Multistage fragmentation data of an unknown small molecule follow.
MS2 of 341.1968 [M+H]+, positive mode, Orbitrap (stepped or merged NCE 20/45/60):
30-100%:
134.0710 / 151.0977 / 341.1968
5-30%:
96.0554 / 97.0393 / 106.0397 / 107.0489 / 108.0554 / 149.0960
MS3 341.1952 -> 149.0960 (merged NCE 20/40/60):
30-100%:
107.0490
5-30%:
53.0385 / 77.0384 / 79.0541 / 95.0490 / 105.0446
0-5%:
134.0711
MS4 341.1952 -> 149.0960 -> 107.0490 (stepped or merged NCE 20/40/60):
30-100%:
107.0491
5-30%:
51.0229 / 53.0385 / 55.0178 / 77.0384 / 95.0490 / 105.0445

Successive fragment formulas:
C19H25N4O2+ -(C9H12N4O)-> C10H13O+ -(C3H6)-> C7H7O+
{"formula": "C19H24N4O2", "smiles": "CCCOc1ccc(CCC(=O)N2CC(Nc3ncccn3)C2)cc1"}
